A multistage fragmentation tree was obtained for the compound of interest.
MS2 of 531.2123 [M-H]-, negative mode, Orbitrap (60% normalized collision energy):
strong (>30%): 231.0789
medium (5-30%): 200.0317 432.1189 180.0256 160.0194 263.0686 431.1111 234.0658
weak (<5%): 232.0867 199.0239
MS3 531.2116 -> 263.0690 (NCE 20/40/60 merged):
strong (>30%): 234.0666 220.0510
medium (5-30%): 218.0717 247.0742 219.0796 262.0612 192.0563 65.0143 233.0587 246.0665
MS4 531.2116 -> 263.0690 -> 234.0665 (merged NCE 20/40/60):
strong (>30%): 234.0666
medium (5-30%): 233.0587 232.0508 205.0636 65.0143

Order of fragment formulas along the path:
C29H26F3N6O- -(C14H16N6)-> C15H10F3O- -(CHO)-> C14H9F3-
- Formula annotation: C29H27F3N6O
- Translate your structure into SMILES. Cc1ccc(C(=O)Nc2ccc(CN3CCN(C)CC3)c(C(F)(F)F)c2)cc1C#Cc1cnc2[nH]ncc2c1
